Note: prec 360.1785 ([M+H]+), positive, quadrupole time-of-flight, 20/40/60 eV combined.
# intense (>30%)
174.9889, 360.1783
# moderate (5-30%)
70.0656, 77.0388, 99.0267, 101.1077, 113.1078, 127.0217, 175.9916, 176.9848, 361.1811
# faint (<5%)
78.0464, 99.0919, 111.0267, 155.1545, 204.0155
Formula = C16H29N3O2S2
Smiles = CCc1ccc(S(=O)(=O)NCC(C(C)C)N2CCN(C)CC2)s1
Name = 5-ethyl-N-[3-methyl-2-(4-methylpiperazin-1-yl)butyl]thiophene-2-sulfonamide
